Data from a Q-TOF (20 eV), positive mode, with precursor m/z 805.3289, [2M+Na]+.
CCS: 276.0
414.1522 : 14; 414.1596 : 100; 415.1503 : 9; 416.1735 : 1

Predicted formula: C23H22FN3O2.
